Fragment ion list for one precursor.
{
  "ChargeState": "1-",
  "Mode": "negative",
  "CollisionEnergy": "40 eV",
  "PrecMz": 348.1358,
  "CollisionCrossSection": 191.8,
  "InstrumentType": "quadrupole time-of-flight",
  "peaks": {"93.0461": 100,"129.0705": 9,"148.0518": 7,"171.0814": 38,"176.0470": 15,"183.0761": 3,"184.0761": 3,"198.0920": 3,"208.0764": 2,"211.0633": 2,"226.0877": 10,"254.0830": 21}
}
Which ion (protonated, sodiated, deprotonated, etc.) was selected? [M-H]-. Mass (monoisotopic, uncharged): 349.1426. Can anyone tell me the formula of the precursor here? C20H18N3O3-. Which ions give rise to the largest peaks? 254.0830 C15H12NO3-; 171.0814 C12H11O-; 93.0461 C5H5N2-. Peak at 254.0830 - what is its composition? C15H12NO3-. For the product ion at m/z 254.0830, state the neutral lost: C5H6N2. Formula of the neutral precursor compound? C20H19N3O3. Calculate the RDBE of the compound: 13. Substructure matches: amide, benzene ring, pyridine, furan. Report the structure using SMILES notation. C(=O)(CNC(=O)c1c(-c2ccccc2)oc(C)c1C)Nc1cccnc1.
